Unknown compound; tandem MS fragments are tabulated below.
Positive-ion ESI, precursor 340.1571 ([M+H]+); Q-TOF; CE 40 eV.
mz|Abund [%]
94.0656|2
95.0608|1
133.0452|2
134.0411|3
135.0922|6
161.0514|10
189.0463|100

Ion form [M+H]+; neutral M computed as 340.1571 - 1.0073 = 339.1498.
Formula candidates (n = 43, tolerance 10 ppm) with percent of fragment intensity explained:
C18H18FN5O +0.8 ppm, 100%
C15H19F2N5O2 -2.5 ppm, 100%
C16H23FN3O2P -4.0 ppm, 100%
C17H23ClFN3O -4.6 ppm, 100%
C15H22FN5OS -9.1 ppm, 100%
Explained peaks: C18H18FN5O ties C15H19F2N5O2. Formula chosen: C18H18FN5O (+0.8 ppm, RDBE 12).
Main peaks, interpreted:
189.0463 C10H6FN2O+, loss of C8H13N3
161.0514 C9H6FN2+, loss of C9H13N3O
135.0922 C8H11N2+, loss of C10H8FN3O
The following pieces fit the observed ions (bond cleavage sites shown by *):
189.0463 *C(=O)c1ccc(-n2cccn2)c(F)c1
161.0514 *c1ccc(-n2cccn2)c(F)c1
135.0922 *CCCC(*)c1cnn(C)c1
Answer: 4-{1-[3-fluoro-4-(1H-pyrazol-1-yl)benzoyl]pyrrolidin-2-yl}-1-methyl-1H-pyrazole; C18H18FN5O; Cn1cc(C2CCCN2C(=O)c2ccc(-n3cccn3)c(F)c2)cn1
